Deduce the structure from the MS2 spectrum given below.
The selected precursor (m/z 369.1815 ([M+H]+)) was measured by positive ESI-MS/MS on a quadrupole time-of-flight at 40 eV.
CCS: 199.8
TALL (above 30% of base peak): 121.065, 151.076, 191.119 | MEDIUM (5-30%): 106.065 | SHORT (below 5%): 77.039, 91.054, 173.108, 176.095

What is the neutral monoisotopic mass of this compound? 368.1736
Write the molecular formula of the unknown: C21H24N2O4
What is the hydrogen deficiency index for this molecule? 11
Substructure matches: amide, lactam, methoxy, benzene ring
Give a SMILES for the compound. COc1ccc(CC(=O)Nc2ccc(N3CCCC3=O)c(C)c2)c(OC)c1
Structure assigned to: 2-(2,4-dimethoxyphenyl)-N-[3-methyl-4-(2-oxopyrrolidin-1-yl)phenyl]acetamide
